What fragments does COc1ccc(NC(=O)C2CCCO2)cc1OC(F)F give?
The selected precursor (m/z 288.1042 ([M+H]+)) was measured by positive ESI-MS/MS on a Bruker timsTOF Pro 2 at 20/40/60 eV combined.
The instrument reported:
S (>30%) | 71.050	122.061	138.056	188.053	190.069	220.098	268.099	288.105
M (5-30%) | 94.066	111.045	126.036	270.095
Collision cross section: 163.6
